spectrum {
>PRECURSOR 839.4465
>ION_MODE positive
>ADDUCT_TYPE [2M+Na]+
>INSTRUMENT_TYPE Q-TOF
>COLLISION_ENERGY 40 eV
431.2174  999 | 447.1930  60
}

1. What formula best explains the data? C22H28N6O2
2. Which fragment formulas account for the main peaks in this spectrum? 431.2174 C22H28N6NaO2+
